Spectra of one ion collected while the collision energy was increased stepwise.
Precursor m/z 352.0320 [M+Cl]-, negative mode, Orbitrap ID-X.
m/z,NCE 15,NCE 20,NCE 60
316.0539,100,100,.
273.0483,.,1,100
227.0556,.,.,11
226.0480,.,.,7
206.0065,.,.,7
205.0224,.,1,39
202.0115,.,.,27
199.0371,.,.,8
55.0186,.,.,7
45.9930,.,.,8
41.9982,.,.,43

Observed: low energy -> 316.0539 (C12H9F3N3O4-) base peak; high energy -> 273.0483 (C11H8F3N2O3-) base peak.
fragments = 316.0539 C12H9F3N3O4-, 273.0483 C11H8F3N2O3-, 41.9982 CNO-
formula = C12H10F3N3O4
smiles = CC1(C)NC(=O)N(c2ccc([N+](=O)[O-])c(C(F)(F)F)c2)C1=O
name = nilutamide
